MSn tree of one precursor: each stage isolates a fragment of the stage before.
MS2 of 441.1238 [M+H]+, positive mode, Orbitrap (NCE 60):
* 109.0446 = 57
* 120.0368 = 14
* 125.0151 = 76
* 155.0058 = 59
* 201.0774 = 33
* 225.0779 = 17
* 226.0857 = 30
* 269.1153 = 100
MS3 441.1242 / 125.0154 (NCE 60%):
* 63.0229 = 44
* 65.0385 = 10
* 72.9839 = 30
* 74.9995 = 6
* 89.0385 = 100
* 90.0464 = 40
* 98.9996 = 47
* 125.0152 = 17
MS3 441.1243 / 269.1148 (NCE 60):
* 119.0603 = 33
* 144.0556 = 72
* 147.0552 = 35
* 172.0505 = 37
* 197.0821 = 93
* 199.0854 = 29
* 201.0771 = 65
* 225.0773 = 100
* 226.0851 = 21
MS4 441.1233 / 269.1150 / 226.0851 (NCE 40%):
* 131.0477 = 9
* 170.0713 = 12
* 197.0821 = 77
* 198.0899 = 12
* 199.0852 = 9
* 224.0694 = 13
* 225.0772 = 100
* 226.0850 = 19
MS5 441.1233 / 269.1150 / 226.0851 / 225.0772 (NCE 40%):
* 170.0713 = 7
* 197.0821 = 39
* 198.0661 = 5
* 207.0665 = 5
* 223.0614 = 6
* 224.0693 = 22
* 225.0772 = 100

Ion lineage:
C21H19ClFN6O2+, minus C14H13FN6O2 gives C7H6Cl+
C21H19ClFN6O2+, minus C8H6ClFO gives C13H13N6O+, minus CH3N2 gives C12H10N4O+, minus H gives C12H9N4O+
{"formula": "C21H18ClFN6O2", "smiles": "Cn1nccc1Nc1nccc(-c2ccn(C(CO)c3ccc(Cl)c(F)c3)c(=O)c2)n1", "name": "Ravoxertinib"}
